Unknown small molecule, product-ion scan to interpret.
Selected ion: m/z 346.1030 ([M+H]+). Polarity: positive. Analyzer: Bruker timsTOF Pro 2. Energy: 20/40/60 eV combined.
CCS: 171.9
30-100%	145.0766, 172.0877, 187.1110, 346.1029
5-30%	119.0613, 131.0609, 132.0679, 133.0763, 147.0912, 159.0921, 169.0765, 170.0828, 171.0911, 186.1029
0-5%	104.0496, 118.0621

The [M+H]+ assignment implies a neutral mass of 346.1030 - 1.0073 = 345.0957 Da.
Mass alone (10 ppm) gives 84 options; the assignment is C17H16FN3O2S, error +2.9 ppm, RDBE 11.
Fragment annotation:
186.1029 C11H12N3+, loss of C6H5FO2S
171.0911 C11H11N2+, loss of C6H6FNO2S
170.0828 C11H10N2+, loss of C6H7FNO2S
169.0765 C11H9N2+, loss of C6H8FNO2S
159.0921 C10H11N2+, loss of C7H6FNO2S
Fragments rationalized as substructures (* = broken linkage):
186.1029 *Nc1ccccc1-n1nc(C)cc1C
171.0911 *c1ccccc1-n1nc(C)cc1C
170.0828 *c1ccccc1-n1nc(C)cc1C
169.0765 *c1ccccc1-n1nc(C)cc1C
What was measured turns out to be Cc1cc(C)n(-c2ccccc2NS(=O)(=O)c2cccc(F)c2)n1, i.e. C17H16FN3O2S.
